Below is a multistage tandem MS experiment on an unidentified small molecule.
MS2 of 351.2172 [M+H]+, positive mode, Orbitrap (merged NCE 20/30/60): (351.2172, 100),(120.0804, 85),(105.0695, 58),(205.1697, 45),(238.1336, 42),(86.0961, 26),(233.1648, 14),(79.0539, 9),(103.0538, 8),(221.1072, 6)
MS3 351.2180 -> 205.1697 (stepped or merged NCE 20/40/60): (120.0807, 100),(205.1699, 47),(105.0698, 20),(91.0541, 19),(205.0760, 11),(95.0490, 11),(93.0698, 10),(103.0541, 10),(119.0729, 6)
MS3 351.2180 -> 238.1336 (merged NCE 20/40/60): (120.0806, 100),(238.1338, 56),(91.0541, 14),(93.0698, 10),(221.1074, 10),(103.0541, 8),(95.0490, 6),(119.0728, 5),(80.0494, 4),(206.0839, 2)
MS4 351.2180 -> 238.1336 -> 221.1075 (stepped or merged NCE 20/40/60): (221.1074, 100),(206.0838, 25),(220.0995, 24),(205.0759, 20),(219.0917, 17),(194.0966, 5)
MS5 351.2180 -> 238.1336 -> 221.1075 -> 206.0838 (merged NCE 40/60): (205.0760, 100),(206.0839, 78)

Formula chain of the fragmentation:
C21H27N4O+ -(C8H6N2O)-> C13H21N2+
C21H27N4O+ -(C6H11NO)-> C15H16N3+ -(H3N)-> C15H13N2+ -(CH3)-> C14H10N2+
formula	C21H26N4O
smiles	CC(C)(C)C(N)C(=O)NCc1cccc(Cn2cnc3ccccc32)c1
